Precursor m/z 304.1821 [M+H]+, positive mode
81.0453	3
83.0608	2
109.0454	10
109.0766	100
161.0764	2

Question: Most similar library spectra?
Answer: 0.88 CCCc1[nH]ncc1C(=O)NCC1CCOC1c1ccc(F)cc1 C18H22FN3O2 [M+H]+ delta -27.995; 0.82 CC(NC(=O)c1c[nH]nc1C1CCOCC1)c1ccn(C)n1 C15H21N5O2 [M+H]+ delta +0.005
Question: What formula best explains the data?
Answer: C17H22FN3O
Question: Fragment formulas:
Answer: 109.0454 C7H6F+
Question: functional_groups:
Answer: amide; benzene ring; imidazole; aryl fluoride
Question: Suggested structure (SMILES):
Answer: c1ccc(F)cc1CC(C)CC(=O)NC(C)c1nccn1C
Question: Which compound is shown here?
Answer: 4-(3-fluorophenyl)-3-methyl-N-[1-(1-methyl-1H-imidazol-2-yl)ethyl]butanamide
Question: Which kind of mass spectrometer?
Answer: Bruker timsTOF Pro 2
Question: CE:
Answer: 40 eV
Question: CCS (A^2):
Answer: 165.8
